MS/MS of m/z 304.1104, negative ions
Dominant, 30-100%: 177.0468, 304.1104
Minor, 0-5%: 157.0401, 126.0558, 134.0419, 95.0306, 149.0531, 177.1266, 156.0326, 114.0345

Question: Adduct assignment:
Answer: [M-H]-
Question: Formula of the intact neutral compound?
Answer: C15H16FN3O3
Question: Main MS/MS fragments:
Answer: 177.0468 C9H6FN2O-, 157.0401 C9H5N2O-
Question: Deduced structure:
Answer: NC(=O)CCCCC(=O)Nc1nc(-c2ccccc2F)co1
Question: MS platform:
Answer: Bruker timsTOF Pro 2
Question: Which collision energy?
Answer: 20/40/60 eV combined
Question: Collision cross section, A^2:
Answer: 174.1
